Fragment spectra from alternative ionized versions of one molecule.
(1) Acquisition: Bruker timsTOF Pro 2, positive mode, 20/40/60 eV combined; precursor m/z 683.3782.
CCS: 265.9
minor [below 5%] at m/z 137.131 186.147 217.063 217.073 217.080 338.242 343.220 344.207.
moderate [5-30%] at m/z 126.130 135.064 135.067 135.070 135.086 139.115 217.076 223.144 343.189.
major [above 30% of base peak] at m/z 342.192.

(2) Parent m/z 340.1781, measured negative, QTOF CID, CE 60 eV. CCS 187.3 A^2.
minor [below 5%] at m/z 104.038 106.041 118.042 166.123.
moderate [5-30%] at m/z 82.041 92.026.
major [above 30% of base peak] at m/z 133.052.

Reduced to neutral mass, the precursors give 341.1855 from 683.3782 as [2M+H]+; 341.1854 from 340.1781 as [M-H]-.
FORMULA	C18H23N5O2
FRAGMENTS	from the [2M+H]+ precursor, 135.070 C8H9NO+, 135.067 C6H7N4+, 126.130 C8H16N+
SMILES	C1C(C(=O)Nc2ccnc3ccnn23)CC(=O)N1C1CCCCCC1
